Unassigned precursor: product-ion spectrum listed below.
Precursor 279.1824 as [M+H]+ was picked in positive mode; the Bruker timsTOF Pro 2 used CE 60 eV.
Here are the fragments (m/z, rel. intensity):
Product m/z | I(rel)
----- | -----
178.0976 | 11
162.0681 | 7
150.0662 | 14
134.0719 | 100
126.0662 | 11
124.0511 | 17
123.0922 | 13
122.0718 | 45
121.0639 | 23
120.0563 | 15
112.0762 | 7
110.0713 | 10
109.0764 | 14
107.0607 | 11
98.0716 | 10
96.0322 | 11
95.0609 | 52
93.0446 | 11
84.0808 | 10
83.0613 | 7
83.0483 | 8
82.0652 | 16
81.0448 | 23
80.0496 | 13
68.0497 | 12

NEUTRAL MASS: 278.1743
PRECURSOR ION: C14H23N4O2+
FRAGMENTS: 134.0719 C7H8N3+; 124.0511 C5H6N3O+; 122.0718 C6H8N3+; 95.0609 C5H7N2+; 81.0448 C4H5N2+
FORMULA: C14H22N4O2
RDBE: 6
GROUPS: lactam, aniline nitrogen
SMILES: CC(C)COc1cncc(NC2CCC(=O)N(C)C2)n1
